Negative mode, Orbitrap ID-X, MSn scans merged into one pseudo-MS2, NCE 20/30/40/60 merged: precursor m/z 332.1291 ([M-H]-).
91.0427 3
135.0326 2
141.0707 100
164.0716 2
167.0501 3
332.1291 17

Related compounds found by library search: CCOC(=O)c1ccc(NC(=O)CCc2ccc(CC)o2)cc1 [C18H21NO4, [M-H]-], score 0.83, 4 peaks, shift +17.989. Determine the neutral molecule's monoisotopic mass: 333.1365. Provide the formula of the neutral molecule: C21H19NO3. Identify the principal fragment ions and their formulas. 141.0707 C11H9-, 91.0427 C6H5N-. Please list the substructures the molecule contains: ester, amide, benzene ring. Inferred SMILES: CCOC(=O)c1ccc(NC(=O)Cc2ccc3ccccc3c2)cc1.
